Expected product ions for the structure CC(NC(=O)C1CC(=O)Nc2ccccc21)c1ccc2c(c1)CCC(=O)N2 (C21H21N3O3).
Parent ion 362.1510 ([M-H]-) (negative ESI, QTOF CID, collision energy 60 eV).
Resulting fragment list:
#1 144.0456 | 1.00 <C9H6NO->
#2 116.0484 | 0.62
#3 116.0956 | 0.06 <C5H12N2O->
